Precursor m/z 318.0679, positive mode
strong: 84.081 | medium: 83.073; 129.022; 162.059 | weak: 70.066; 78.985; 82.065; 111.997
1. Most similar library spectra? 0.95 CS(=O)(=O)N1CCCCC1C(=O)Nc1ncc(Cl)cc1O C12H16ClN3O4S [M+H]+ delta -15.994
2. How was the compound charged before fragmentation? [M+H]+
3. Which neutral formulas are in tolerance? C13H11F4N3S (-1.1 ppm), C12H16ClN3O3S (+1.7 ppm), C9H11F4N3O5 (-9.0 ppm); 67 CHNOPSFCl formulas within 10 ppm
4. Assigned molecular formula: C12H16ClN3O3S
5. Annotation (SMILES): CS(=O)(=O)N1CCCCC1C(=O)Nc1ccc(Cl)cn1
6. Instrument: Bruker timsTOF Pro 2
7. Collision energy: 60 eV
8. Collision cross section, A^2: 167.0
